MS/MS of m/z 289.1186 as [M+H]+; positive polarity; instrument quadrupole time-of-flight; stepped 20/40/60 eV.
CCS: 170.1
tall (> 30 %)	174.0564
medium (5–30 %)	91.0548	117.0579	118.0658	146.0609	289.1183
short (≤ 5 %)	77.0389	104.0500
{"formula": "C15H16N2O4", "smiles": "O=C1CCc2cc(C(=O)N3CCC(C(=O)O)C3)ccc2N1", "name": "1-(2-oxo-1,2,3,4-tetrahydroquinoline-6-carbonyl)pyrrolidine-3-carboxylic acid"}
